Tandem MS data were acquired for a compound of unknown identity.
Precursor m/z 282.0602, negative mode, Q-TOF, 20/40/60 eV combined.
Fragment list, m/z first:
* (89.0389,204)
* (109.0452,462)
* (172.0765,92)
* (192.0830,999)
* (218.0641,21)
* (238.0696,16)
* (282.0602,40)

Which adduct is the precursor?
[M-H]-
Formula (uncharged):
C13H14FNO3S
Substructures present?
carboxylic acid; amide; thioether; benzene ring; aryl fluoride
Compound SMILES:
Cc1ccc(F)c(C(=O)NC2(C(=O)O)CCSC2)c1
Best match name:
3-(2-fluoro-5-methylbenzamido)thiolane-3-carboxylic acid
